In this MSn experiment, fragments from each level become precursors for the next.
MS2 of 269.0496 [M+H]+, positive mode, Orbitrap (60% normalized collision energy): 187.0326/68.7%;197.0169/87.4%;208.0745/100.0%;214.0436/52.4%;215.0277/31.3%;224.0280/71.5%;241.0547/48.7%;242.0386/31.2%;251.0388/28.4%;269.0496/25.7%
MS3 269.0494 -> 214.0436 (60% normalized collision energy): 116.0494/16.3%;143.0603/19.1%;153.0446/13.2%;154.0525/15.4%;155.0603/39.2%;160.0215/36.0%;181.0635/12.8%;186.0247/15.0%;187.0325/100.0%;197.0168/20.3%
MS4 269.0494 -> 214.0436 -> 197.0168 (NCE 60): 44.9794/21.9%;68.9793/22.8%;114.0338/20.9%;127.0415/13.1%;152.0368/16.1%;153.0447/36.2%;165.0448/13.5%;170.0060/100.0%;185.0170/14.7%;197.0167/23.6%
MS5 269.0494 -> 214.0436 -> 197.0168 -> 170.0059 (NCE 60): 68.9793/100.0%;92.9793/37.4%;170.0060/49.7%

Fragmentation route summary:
C13H9N4OS+ -(C2HNO)-> C11H8N3S+ -(H3N)-> C11H5N2S+ -(CHN)-> C10H4NS+
{"formula": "C13H8N4OS", "smiles": "O=C1Nc2ccc3ncsc3c2C1=Cc1cnc[nH]1"}
